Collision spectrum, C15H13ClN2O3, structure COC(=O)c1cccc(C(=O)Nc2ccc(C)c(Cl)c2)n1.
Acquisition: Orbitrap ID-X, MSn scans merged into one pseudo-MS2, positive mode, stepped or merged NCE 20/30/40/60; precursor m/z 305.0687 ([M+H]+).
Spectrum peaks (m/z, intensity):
mz 305.0691 intens 32 = C15H14ClN2O3+; mz 287.0583 intens 100 = C15H12ClN2O2+; mz 245.0476 intens 14 = C13H10ClN2O+; mz 219.0320 intens 32; mz 182.0446 intens 17; mz 140.0340 intens 46; mz 125.0150 intens 37 = C7H6Cl+; mz 122.0235 intens 13 = C6H4NO2+; mz 118.0524 intens 8; mz 112.0392 intens 33; mz 98.9995 intens 13; mz 94.0287 intens 28 = C5H4NO+; mz 92.0492 intens 13 = C6H6N+; mz 89.0384 intens 26 = C7H5+; mz 66.0337 intens 16; mz 65.0384 intens 7
